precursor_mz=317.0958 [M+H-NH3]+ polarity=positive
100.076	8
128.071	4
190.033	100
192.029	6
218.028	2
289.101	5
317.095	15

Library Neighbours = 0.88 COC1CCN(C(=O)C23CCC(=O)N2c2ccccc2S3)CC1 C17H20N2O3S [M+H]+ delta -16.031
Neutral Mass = 333.1147
Formula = C16H19N3O3S
Fragments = 289.101 C15H17N2O2S+; 190.033 C10H8NOS+; 100.076 C5H10NO+
Smiles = CC(C)(CNC(=O)C12CCC(=O)N1c1ccccc1S2)C(N)=O
Instrument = Bruker timsTOF Pro 2
Collision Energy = 20 eV
Ccs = 168.7
